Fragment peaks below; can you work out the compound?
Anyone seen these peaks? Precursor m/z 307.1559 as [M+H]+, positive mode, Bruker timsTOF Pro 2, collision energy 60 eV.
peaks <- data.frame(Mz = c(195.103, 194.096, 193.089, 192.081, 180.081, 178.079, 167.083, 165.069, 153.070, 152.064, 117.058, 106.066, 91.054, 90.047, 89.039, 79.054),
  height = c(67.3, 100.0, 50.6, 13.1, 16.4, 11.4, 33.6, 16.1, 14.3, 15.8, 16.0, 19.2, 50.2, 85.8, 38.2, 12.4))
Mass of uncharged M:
306.1481
Determine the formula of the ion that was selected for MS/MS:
C18H19N4O+
Major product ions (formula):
194.096 C14H12N+, 193.089 C14H11N+, 180.081 C13H10N+, 165.069 C13H9+, 106.066 C7H8N+, 91.054 C7H7+, 90.047 C7H6+, 89.039 C7H5+
Peak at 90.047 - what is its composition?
C7H6+
What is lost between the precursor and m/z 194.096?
C4H7N3O
Which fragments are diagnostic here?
91.054 = benzyl/tropylium
Which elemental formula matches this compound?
C18H18N4O
Total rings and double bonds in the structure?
12
Moieties:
amide, aniline nitrogen, benzene ring, pyrazole
Compound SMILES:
NC(=O)C(Nc1cccc(Cn2cccn2)c1)c1ccccc1
